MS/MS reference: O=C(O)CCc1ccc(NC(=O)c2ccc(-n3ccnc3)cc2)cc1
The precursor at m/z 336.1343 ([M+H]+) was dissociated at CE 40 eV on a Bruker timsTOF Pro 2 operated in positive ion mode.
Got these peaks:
106.066=23 116.050=2 118.066=3 143.061=10 144.069=81 171.056=100 276.114=6 277.122=11 318.125=3 336.135=51
